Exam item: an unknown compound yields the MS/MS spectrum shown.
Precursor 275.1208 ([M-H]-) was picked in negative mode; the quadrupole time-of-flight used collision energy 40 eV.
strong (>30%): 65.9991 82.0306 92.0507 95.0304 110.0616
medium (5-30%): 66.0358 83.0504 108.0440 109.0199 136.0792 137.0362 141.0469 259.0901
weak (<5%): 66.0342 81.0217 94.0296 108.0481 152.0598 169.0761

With [M-H]- as the ion type, we get M = 275.1208 + 1.0073 = 276.1281.
formula_candidates=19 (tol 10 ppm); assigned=C15H17FN2O2; error=+2.4 ppm; rdbe=8
So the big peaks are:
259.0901 C14H12FN2O2-, loss of CH4
137.0362 C6H5N2O2-, loss of C9H11F
110.0616 C6H8NO-, loss of C9H8FNO
95.0304 C6H4F-, loss of C9H12N2O2
92.0507 C6H6N-, loss of C9H10FNO2
Fragment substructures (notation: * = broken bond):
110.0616 *c1c(CC)noc1C
95.0304 *c1cccc(F)c1
ID: CCc1noc(C)c1C(=O)NC(C)c1cccc(F)c1  FORMULA: C15H17FN2O2
